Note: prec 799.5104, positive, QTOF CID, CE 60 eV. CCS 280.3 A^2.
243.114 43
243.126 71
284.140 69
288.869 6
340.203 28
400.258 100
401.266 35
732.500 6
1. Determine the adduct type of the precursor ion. [2M+H]+
2. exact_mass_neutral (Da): 399.2522
3. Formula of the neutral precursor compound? C23H33N3O3
4. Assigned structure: CCCOC1CCCN(C(=O)c2nn(-c3ccccc3)cc2OCC(C)C)CC1
5. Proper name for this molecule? 1-[4-(2-methylpropoxy)-1-phenyl-1H-pyrazole-3-carbonyl]-4-propoxyazepane
